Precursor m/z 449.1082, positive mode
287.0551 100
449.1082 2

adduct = [M+H]+
neutral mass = 448.1006
formula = C21H20O11
fragments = 287.0551 C15H11O6+
neutral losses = C6H10O5 (an anhydrohexose) to 287.0551
class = Phenylpropanoids and polyketides > Flavonoids > Flavonoid glycosides
np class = Shikimates and Phenylpropanoids; Flavonoids
smiles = O=c1c(O)c(-c2ccc(O)cc2)oc2cc(OC3OC(CO)C(O)C(O)C3O)cc(O)c12
reported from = Sedum sarmentosum, Maclura pomifera, Maclura cochinchinensis, among others
instrument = Orbitrap ID-X
collision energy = NCE 20
